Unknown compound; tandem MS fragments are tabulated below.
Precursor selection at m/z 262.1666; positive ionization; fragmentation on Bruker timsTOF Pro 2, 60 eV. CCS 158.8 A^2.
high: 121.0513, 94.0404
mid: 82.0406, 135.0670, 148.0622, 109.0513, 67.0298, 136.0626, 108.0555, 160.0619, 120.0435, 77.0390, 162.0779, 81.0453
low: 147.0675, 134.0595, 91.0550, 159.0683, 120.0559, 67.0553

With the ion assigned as [M+H]+, the free molecule has mass 262.1666 - 1.0073 = 261.1593.
Against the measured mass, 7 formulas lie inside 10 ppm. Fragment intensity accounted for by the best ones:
C13H19N5O +1.4 ppm, 100%
C11H24N3O2P -4.9 ppm, 70%
C12H24ClN3O -5.6 ppm, 57%
C12H23NO5 +6.5 ppm, 59%
Scoring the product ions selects C13H19N5O (mass error +1.4 ppm, RDBE 7).
Major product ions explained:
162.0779 C7H8N5+, loss of C6H12O
160.0619 C7H6N5+, loss of C6H14O
159.0683 C8H7N4+, loss of C5H13NO
148.0622 C6H6N5+, loss of C7H14O
147.0675 C7H7N4+, loss of C6H13NO
136.0626 C5H6N5+, loss of C8H14O
121.0513 C5H5N4+, loss of C8H15NO
91.0550 C7H7+, loss of C6H13N5O
77.0390 C6H5+, loss of C7H15N5O
Q: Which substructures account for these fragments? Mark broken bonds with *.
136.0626 *N(*)c1nccn2cnnc12
121.0513 *c1nccn2cnnc12
Result: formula C13H19N5O, SMILES COCC1CCCN(c2nccn3cnnc23)CC1
